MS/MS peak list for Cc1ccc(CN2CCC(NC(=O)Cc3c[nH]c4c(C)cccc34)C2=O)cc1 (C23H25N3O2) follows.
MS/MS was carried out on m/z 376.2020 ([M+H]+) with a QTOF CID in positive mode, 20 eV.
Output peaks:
105.0704 = 13%
144.0811 = 61%
172.0762 = 13%
205.1338 = 100%
248.1436 = 12%
376.2022 = 33%
Ion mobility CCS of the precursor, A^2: 196.2
